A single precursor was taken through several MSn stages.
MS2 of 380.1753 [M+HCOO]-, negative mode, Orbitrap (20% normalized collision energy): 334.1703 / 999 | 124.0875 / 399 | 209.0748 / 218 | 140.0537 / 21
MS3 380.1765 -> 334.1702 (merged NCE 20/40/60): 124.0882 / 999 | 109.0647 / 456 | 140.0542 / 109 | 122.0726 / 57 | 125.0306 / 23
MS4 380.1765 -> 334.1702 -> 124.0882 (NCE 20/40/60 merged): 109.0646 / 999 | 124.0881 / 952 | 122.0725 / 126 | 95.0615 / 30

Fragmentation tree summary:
C17H26N5O3S- -(CH2O2)-> C16H24N5OS- -(C10H14N2OS)-> C6H10N3-
Formula: C16H25N5OS
SMILES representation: CCc1cc(NC(=O)NC(C)c2nc(C(C)(C)C)cs2)n(C)n1
